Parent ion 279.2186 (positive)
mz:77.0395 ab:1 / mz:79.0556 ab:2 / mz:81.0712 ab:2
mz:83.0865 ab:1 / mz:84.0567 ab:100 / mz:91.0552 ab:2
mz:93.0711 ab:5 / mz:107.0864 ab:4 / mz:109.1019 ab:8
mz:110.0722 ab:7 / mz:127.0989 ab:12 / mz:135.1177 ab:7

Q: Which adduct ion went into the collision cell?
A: [M+H]+
Q: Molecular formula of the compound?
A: C15H26N4O
Q: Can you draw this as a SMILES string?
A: C1(C(C)CC(=O)NC(C)c2nncn2C)CCCCC1
Q: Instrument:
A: Bruker timsTOF Pro 2
Q: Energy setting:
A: 40 eV
Q: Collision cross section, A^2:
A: 174.1
